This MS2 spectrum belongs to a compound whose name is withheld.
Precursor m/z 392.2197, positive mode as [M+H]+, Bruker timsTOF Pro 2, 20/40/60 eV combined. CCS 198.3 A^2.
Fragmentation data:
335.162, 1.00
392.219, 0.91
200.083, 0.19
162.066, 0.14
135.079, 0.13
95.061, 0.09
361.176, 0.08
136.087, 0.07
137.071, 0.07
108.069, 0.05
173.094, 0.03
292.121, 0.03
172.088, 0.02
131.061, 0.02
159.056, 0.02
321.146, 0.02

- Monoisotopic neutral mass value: 391.2121
- What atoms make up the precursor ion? C21H26N7O+
- Assign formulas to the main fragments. 335.162 C18H19N6O+; 200.083 C11H10N3O+; 162.066 C8H8N3O+
- Fragment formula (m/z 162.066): C8H8N3O+
- Which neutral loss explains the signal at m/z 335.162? C3H7N
- Molecular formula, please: C21H25N7O
- Degree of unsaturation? 13
- Which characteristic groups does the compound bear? amide, tertiary amine, aniline nitrogen, pyridine, piperazine, pyrazole
- Which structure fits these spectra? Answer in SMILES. Cc1cc(C)n(-c2ccc(C(=O)Nc3ccc(N4CCN(C)CC4)nc3)cn2)n1
